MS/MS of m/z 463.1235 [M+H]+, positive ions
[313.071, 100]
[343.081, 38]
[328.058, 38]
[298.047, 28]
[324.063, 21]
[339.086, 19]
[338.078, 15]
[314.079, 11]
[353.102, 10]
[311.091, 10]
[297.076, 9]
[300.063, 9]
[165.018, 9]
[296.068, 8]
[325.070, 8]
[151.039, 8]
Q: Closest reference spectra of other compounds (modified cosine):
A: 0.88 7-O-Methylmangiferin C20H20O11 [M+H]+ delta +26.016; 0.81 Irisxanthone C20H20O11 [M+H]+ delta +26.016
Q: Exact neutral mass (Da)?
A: 462.1162
Q: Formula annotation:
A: C22H22O11
Q: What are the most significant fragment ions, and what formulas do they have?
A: 343.081 C18H15O7+, 339.086 C19H15O6+, 338.078 C19H14O6+, 328.058 C17H12O7+, 324.063 C18H12O6+, 314.079 C17H14O6+, 313.071 C17H13O6+, 298.047 C16H10O6+
Q: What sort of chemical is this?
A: Phenylpropanoids and polyketides > Flavonoids
Q: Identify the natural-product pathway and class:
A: Shikimates and Phenylpropanoids; Flavonoids; Flavones
Q: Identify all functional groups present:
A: phenol, alcohol, methoxy, benzene ring
Q: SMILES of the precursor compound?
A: COc1cc(-c2cc(=O)c3c(O)c(C4OC(CO)C(O)C(O)C4O)c(O)cc3o2)ccc1O
Q: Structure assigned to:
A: Isoscoparin
Q: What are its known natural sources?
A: Isatis tinctoria, Gentiana sino-ornata, Gentiana orbicularis, Gentiana lutea and 3 more
Q: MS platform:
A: Orbitrap ID-X
Q: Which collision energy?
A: 60% (normalized)
